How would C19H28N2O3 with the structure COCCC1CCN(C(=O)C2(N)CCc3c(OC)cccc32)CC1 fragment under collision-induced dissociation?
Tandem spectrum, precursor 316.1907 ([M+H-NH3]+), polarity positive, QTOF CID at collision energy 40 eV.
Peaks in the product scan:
strong (>30%): 115.055 [C9H7+] 145.066 [C10H9O+]
medium (5-30%): 95.087 [C7H11+] 112.113 [C7H14N+] 117.070 [C9H9+] 144.139 [C8H18NO+] 147.080 [C10H11O+] 173.061 [C11H9O2+] 288.196 [C18H26NO2+]
weak (<5%): 79.056 [C6H7+] 91.055 [C7H7+] 96.082 [C6H10N+] 110.097 [C7H12N+] 138.092 [C8H12NO+] 175.075 [C11H11O2+]
CCS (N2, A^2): 183.1
